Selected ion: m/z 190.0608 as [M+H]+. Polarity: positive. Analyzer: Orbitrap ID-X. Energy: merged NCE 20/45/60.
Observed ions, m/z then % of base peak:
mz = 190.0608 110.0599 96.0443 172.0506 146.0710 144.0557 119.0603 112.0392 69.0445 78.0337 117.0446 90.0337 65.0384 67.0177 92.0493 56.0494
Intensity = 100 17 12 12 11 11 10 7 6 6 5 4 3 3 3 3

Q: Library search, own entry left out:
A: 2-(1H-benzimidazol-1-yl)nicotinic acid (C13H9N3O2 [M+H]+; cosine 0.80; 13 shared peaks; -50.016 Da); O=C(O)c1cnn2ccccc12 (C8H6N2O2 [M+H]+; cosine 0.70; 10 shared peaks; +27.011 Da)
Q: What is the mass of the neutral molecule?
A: 189.0538
Q: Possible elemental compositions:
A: C9H7N3O2 (-1.6 ppm), C6H11ClF3N (+1.6 ppm)
Q: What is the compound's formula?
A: C9H7N3O2
Q: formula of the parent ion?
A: C9H8N3O2+
